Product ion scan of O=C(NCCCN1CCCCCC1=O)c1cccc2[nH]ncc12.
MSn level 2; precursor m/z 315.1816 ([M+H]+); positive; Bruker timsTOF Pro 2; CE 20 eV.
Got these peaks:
315.182:100 202.098:17 154.123:73 153.139:42 145.040:21
